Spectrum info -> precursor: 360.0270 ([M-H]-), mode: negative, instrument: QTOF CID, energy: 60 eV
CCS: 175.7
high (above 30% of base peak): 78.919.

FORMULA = C15H13BrFN5
PRECURSOR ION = C15H12BrFN5-
FRAGMENTS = 78.919 Br-
DIAGNOSTIC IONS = 78.919 = bromide
SMILES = C(F)Cn1cc(Nc2ccnc(-c3ccc(Br)cc3)n2)cn1
